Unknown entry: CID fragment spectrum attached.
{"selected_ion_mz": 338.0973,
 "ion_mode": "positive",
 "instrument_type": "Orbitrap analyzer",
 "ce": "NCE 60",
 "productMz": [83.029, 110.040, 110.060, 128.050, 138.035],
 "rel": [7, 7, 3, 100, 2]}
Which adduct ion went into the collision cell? [M+H]+
Formula: C15H16FN3O3S
Predicted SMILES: CN(C)S(=O)(=O)c1cccc(NC(=O)Cc2ccc(F)cn2)c1
